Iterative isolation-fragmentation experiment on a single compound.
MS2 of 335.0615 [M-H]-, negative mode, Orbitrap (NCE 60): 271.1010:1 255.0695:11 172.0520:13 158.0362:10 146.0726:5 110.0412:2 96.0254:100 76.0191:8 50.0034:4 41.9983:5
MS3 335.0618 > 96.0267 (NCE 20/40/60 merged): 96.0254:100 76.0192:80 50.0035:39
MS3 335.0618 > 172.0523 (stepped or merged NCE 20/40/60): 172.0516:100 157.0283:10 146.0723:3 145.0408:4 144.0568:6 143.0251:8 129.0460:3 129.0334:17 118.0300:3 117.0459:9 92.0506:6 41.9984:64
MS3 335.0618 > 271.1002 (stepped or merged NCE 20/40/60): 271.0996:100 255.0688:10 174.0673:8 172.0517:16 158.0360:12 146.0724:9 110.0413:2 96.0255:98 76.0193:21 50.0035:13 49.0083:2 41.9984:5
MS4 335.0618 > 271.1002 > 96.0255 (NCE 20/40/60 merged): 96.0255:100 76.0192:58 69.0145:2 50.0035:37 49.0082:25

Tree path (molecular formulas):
C14H12FN4O3S- -(O2S)-> C14H12FN4O- -(C9H9N3O)-> C5H3FN-
Question: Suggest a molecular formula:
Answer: C14H13FN4O3S
Question: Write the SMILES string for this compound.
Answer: CN1c2ccc(NC(=O)c3cncc(F)c3)cc2N(C)S1(=O)=O
